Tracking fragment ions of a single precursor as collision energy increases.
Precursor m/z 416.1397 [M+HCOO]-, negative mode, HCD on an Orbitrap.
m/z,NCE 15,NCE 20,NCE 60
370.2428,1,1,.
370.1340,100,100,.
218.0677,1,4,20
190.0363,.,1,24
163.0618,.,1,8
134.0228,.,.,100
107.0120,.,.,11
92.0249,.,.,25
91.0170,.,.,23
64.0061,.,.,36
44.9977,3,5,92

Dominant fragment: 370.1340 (C18H20N5O2S-) at low energy, 134.0228 (C5H2N4O-) at high energy.
- What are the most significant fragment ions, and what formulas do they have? 370.1340 C18H20N5O2S-, 218.0677 C9H8N5O2-, 190.0363 C7H4N5O2-, 134.0228 C5H2N4O-
- Neutral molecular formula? C18H21N5O2S
- Annotated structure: CCOc1nccn2c(CNC(=O)C3(c4cccs4)CCCC3)nnc12
